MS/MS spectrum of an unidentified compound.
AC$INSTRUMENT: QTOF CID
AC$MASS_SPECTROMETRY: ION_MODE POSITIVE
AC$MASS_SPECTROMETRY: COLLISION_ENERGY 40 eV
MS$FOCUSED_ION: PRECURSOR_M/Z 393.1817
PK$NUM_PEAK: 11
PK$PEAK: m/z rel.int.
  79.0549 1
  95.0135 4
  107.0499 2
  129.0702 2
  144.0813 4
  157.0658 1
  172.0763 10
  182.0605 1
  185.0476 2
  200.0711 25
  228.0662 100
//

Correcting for [M+H]+, the parent compound comes out at 393.1817 - 1.0073 = 392.1744 Da.
Got 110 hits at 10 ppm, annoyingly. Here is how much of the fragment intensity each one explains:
C16H24N8O2S +0.3 ppm, 100%
C20H25FN2O5 -0.8 ppm, 100%
C23H24N2O4 +2.1 ppm, 100%
Equal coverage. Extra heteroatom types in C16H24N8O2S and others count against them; C23H24N2O4 stands (+2.1 ppm, RDBE 13).
Peak-by-peak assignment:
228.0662 C13H10NO3+, loss of C10H15NO
200.0711 C12H10NO2+, loss of C11H15NO2
172.0763 C11H10NO+, loss of C12H15NO3
144.0813 C10H10N+, loss of C13H15NO4
95.0135 C5H3O2+, loss of C18H22N2O2
Annotation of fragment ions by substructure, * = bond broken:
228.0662 *C(=O)c1ccc(C)c(NC(=O)c2ccco2)c1
200.0711 *c1ccc(C)c(NC(=O)c2ccco2)c1
172.0763 *C(=O)Nc1cc(C(C)(C)C)ccc1*
144.0813 *Nc1cc(C(C)(C)C)ccc1*
It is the C23H24N2O4 compound drawn as Cc1ccc(C(=O)Nc2cc(C(C)(C)C)ccc2O)cc1NC(=O)c1ccco1.
